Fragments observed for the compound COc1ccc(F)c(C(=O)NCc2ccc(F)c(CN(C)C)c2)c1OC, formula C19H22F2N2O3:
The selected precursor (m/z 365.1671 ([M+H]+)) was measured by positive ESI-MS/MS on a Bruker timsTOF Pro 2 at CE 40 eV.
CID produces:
103.054 2 C8H7+
123.061 100 C8H8F+
140.027 3 C7H5FO2+
168.022 5 C8H5FO3+
183.046 53 C9H8FO3+
Ion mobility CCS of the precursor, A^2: 177.8
